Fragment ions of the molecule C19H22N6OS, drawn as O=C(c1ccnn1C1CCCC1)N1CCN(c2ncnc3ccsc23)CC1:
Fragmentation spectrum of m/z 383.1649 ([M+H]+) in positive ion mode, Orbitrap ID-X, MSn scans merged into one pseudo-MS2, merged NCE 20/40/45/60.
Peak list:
40.018, 0.077 C2H2N+; 44.050, 0.062 C2H6N+; 70.065, 0.082 C4H8N+; 95.024, 0.712 C4H3N2O+; 113.035, 0.208; 135.001, 0.120 C6H3N2S+; 137.017, 0.090 C6H5N2S+; 138.066, 0.096 C6H8N3O+; 151.032, 0.280; 163.087, 0.061 C9H11N2O+; 164.082, 0.987 C8H10N3O+; 178.043, 0.664 C8H8N3S+; 221.086, 1.000 C10H13N4S+; 232.145, 0.050 C13H18N3O+; 315.102, 0.192 C14H15N6OS+; 383.165, 0.505 C19H23N6OS+
